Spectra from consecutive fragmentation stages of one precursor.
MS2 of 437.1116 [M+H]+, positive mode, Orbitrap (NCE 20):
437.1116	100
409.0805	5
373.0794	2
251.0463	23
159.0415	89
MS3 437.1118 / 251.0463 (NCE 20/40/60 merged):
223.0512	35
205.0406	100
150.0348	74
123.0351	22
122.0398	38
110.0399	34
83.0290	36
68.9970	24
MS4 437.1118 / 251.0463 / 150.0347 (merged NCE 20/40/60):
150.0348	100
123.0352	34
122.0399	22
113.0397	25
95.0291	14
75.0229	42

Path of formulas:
C21H17F4N2O4+, minus C10H9F3 gives C11H8FN2O4+
Formula	C21H16F4N2O4
Smiles	CCOC(=O)c1nn(-c2ccc(F)cc2)c(=O)cc1OCc1cccc(C(F)(F)F)c1
